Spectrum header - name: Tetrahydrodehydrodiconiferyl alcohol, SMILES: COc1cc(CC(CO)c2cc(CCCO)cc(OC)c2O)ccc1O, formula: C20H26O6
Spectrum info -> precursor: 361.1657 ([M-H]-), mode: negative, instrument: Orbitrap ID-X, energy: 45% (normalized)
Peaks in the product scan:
122.037 10 C7H6O2-
135.044 7 C8H7O2-
161.060 9 C10H9O2-
163.039 10 C9H7O3-
180.078 100 C10H12O3-
182.057 9
192.078 18 C11H12O3-
194.057 21
194.094 12 C11H14O3-
195.065 6
210.089 6 C11H14O4-
212.068 12
297.112 7 C18H17O4-
313.107 15 C18H17O5-
328.130 20 C19H20O5-
331.154 11 C19H23O5-
